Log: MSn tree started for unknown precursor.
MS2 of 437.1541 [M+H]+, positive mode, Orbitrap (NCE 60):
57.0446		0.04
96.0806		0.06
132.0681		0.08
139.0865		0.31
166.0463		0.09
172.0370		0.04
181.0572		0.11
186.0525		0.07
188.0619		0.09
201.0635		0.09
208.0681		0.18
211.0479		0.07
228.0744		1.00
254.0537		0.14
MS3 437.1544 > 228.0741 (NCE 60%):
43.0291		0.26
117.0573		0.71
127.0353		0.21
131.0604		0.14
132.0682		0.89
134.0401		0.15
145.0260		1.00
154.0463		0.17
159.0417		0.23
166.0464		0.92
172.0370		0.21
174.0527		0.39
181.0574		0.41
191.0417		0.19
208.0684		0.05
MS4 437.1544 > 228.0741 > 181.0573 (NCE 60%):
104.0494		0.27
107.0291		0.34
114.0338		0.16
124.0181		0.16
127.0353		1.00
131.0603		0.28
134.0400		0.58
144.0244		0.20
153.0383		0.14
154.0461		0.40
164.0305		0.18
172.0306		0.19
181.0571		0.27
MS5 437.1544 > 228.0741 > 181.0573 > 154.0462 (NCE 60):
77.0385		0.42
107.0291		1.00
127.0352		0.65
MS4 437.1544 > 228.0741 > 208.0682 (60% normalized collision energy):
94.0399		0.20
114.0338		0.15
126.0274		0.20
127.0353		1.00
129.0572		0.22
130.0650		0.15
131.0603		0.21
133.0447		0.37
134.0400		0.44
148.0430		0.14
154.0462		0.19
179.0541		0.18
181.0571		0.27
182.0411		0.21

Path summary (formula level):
C19H20F3N6O3+ -(C9H11N3O3)-> C10H9F3N3+ -(CH2FN)-> C9H7F2N2+ -(CHN)-> C8H6F2N+
C19H20F3N6O3+ -(C9H11N3O3)-> C10H9F3N3+ -(FH)-> C10H8F2N3+
Give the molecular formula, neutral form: C19H19F3N6O3. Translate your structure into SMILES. O=C(NCC1CCCC12NC(=O)NC2=O)Nc1ccn(-c2cccc(C(F)(F)F)c2)n1.
